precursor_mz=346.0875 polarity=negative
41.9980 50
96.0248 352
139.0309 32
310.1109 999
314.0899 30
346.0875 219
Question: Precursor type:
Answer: [M+Cl]-
Question: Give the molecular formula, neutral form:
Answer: C16H14FN5O
Question: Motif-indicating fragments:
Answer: 41.9980 = cyanate
Question: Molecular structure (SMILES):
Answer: Cn1cc(-c2ncccc2CNC(=O)c2cncc(F)c2)cn1
Question: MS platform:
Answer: Orbitrap ID-X
Question: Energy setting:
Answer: NCE 15/20/60 merged
